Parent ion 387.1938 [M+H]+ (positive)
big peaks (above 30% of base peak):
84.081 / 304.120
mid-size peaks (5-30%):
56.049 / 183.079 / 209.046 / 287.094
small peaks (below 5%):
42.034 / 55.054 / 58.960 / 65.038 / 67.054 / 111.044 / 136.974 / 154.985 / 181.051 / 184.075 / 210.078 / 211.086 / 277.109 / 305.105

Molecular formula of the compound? C22H22N6O. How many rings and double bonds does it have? 15. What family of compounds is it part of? Diphenylethers. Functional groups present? secondary amine, benzene ring, piperidine, pyrazole, pyrimidine. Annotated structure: Nc1ncnc2c1c(-c1ccc(Oc3ccccc3)cc1)nn2C1CCCNC1. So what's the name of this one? Btk inhibitor 1. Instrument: Orbitrap ID-X. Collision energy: NCE 60%.
